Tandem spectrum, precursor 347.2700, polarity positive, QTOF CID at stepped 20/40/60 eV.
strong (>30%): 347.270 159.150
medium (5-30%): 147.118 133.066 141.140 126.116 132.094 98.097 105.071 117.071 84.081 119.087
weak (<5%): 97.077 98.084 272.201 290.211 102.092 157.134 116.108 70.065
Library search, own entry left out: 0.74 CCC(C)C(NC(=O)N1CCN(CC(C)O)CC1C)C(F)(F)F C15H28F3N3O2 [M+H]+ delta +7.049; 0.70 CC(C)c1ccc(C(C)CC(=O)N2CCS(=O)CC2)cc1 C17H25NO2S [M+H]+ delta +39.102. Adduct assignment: [M+H]+. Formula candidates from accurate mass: C21H34N2O2 (+2.0 ppm), C16H35ClN6 (+4.5 ppm), C14H31FN8O (+6.5 ppm), C19H33F3N2 (+9.1 ppm); 12 CHNOPSFCl formulas within 10 ppm. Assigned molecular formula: C21H34N2O2. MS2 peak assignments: 159.150 C8H19N2O+, 147.118 C11H15+, 141.140 C8H17N2+, 133.066 C9H9O+, 126.116 C7H14N2+. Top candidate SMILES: CC(O)CN1CCN(C(=O)CCc2ccc(C(C)(C)C)cc2)C(C)C1.
